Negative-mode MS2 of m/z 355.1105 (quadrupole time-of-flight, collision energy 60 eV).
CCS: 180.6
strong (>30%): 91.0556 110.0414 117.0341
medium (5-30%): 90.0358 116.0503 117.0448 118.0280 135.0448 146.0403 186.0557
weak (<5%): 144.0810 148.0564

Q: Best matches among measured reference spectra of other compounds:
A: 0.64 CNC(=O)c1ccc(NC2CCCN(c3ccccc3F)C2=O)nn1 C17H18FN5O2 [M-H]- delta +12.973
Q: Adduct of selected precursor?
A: [M-H]-
Q: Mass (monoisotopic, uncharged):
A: 356.1172
Q: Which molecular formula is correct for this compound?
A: C19H17FN2O4
Q: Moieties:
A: carboxylic acid, amide, lactam, benzene ring, aryl fluoride
Q: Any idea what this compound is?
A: 3-({[1-(2-fluorophenyl)-2-oxopyrrolidin-3-yl]carbamoyl}methyl)benzoic acid
Q: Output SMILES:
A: O=C(Cc1cccc(C(=O)O)c1)NC1CCN(c2ccccc2F)C1=O
